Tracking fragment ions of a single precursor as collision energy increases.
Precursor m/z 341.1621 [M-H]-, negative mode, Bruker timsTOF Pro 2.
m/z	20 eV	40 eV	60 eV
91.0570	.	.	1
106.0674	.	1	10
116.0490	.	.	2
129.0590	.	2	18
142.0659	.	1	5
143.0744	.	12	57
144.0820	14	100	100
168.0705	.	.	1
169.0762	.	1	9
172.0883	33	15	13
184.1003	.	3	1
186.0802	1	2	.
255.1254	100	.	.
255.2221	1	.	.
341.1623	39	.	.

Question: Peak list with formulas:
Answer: 255.1254 C14H15N4O-; 172.0883 C10H10N3-; 106.0674 C7H8N-
Question: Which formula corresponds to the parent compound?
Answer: C18H22N4O3
Question: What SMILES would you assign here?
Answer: Cc1ccc(-n2nnc(C(=O)N(CC(C)C(=O)O)C3CC3)c2C)cc1
Question: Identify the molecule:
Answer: 3-{N-cyclopropyl-1-[5-methyl-1-(4-methylphenyl)-1H-1,2,3-triazol-4-yl]formamido}-2-methylpropanoic acid
